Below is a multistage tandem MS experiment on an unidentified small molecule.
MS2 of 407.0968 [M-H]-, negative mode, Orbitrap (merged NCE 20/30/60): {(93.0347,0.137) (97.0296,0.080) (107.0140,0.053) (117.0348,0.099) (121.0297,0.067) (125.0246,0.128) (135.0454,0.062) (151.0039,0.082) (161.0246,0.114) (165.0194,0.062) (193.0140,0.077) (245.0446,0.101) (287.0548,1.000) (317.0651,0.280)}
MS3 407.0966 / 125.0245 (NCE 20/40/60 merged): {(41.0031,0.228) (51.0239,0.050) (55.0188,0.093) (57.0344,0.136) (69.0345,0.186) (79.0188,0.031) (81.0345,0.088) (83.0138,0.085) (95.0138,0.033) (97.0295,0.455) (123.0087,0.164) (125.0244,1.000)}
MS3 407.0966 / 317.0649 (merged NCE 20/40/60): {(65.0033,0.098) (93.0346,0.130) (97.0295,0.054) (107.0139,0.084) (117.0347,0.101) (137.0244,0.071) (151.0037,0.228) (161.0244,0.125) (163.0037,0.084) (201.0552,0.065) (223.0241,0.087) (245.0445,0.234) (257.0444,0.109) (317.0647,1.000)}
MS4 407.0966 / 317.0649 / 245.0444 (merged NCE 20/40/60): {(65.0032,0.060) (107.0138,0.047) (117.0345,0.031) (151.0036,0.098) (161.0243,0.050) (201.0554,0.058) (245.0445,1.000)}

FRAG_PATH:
C19H19O10-, minus C13H14O7 gives C6H5O3-
C19H19O10-, minus C3H6O3 gives C16H13O7-, minus C3H4O2 gives C13H9O5-
Based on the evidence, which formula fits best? C19H20O10
Can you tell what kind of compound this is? Carbohydrates and carbohydrate conjugates
State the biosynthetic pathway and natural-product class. Polyketides; Phloroglucinols
Structure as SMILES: O=C(c1ccc(O)cc1)c1c(O)cc(O)c(C2OC(CO)C(O)C(O)C2O)c1O
What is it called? Iriflophenone 3-C-glucoside
